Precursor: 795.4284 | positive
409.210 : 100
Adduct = [2M+Na]+
Formula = C22H30N2O4
Fragments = 409.210 C22H30N2NaO4+
Rdbe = 9
Instrument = Bruker timsTOF Pro 2
Collision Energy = 40 eV
Ccs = 286.4
